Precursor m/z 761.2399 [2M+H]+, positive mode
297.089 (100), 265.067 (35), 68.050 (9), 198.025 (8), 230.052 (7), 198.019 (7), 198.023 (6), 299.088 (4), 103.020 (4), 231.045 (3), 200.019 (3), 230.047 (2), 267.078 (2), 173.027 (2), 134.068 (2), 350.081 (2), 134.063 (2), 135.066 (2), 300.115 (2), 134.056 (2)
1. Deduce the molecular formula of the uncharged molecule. C16H20N4O5S
2. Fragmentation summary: 68.050 C4H6N+
3. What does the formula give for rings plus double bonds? 9
4. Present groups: amide; methoxy; sulfonamide; benzene ring; pyrrolidine
5. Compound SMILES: CNC(=O)c1ccc(S(=O)(=O)N2CC(OC)CC2c2nc(C)no2)cc1
6. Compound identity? 4-{[(2R,4S)-4-methoxy-2-(3-methyl-1,2,4-oxadiazol-5-yl)pyrrolidin-1-yl]sulfonyl}-N-methylbenzamide
7. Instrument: Bruker timsTOF Pro 2
8. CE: 60 eV
9. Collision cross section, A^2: 258.5
